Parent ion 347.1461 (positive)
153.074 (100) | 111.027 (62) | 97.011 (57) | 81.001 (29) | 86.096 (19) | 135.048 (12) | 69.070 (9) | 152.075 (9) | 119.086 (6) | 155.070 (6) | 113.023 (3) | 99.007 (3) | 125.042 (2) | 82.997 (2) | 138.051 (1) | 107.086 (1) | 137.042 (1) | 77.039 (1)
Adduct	[M+H]+
Formula	C15H26N2O3S2
Fragments	153.074 C9H13S+, 135.048 C5H11O2S+, 97.011 C5H5S+, 86.096 C5H12N+, 81.001 CH5O2S+
Smiles	CC(CCS(C)(=O)=O)NC(=O)NC(c1cccs1)C(C)(C)C
Name	1-[2,2-dimethyl-1-(thiophen-2-yl)propyl]-3-(4-methanesulfonylbutan-2-yl)urea
Instrument	Bruker timsTOF Pro 2
Collision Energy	40 eV
Ccs	178.1
